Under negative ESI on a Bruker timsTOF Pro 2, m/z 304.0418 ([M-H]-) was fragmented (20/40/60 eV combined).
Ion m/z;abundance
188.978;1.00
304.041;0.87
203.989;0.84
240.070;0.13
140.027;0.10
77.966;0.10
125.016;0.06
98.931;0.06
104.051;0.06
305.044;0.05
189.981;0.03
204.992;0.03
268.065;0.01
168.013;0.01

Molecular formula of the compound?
C12H16ClNO4S
Functional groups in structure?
carboxylic acid; sulfonamide; benzene ring; aryl chloride
Best-matching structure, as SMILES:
CC(C)C(NS(=O)(=O)c1cc(C)ccc1Cl)C(=O)O
